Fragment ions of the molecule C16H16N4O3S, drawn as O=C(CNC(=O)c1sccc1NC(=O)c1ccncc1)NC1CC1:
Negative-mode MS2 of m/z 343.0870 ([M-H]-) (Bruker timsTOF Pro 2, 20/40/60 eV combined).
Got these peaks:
78.0341	7	C5H4N-
123.9864	15	C5H2NOS-
139.0513	10	C6H7N2O2-
161.0353	2
175.0333	19	C9H7N2S-
176.0171	8
201.0123	9	C10H5N2OS-
203.0280	33	C10H7N2OS-
228.0231	4	C11H6N3OS-
242.0390	10	C12H8N3OS-
246.0335	3	C11H8N3O2S-
260.0495	2	C12H10N3O2S-
325.0762	5	C16H13N4O2S-
343.0870	100	C16H15N4O3S-
